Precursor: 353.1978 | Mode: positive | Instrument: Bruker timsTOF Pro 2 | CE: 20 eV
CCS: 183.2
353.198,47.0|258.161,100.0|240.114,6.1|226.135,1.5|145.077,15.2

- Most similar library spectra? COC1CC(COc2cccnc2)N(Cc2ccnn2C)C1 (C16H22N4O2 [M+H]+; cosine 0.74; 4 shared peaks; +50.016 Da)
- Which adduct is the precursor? [M+H]+
- Identify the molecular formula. C20H24N4O2
- SMILES: COC1CC(COc2cccnc2)N(Cc2cn3cc(C)ccc3n2)C1
